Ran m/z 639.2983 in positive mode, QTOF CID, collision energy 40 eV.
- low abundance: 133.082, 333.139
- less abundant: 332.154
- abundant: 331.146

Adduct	[2M+Na]+
Formula	C16H24N2O2S
Rdbe	6
Smiles	CCC(CSC)NC(=O)NC1CCOC1c1ccccc1
